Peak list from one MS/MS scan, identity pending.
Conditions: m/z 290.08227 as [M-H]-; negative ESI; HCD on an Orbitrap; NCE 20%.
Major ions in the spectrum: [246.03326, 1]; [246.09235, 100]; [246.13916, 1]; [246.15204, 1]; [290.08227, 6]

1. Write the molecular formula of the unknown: C18H13NO3
2. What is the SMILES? O=C(O)c1c2c(nc3ccccc13)C(=Cc1ccco1)CC2
